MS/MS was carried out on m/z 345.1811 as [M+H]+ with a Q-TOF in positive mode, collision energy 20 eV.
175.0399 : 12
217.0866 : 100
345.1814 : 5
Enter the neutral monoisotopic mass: 344.1736. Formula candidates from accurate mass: C19H24N2O4 (+0.6 ppm), C9H22F2N8O4 (+1.8 ppm), C20H20N6 (-3.3 ppm), C20H25FN2S (+4.6 ppm), C18H27F2O2P (+6.2 ppm); 52 CHNOPSFCl formulas within 10 ppm. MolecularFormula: C19H24N2O4. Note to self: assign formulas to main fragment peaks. 217.0866 C13H13O3+; 175.0399 C10H7O3+. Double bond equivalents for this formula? 9. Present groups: amide; benzene ring; piperidine. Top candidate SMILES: CCCOc1ccc2c(c1)OCC(C(=O)N1CCCC(C(N)=O)C1)=C2.
